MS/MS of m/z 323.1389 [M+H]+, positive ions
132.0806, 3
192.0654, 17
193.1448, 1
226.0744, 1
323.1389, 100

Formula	C19H18N2O3
Precursor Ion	C19H19N2O3+
Groups	lactam, methoxy, benzene ring
Smiles	COc1ccc2c(c1OC)C(=O)N1N=C(c3ccc(C)cc3)CC21
Instrument	Orbitrap ID-X
Collision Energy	20% (normalized)
